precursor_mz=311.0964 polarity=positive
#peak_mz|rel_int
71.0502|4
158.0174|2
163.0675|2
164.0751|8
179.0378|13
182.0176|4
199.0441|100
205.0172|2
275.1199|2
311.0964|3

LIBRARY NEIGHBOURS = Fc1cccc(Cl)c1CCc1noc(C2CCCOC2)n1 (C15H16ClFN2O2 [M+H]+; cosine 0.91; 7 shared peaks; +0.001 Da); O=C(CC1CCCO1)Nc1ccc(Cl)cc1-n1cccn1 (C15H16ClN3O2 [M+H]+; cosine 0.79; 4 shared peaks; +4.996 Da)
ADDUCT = [M+H]+
FORMULA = C15H16ClFN2O2
SMILES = Fc1cccc(Cl)c1CCc1noc(CC2CCCO2)n1
INSTRUMENT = Bruker timsTOF Pro 2
COLLISION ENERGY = 20 eV
CCS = 161.8
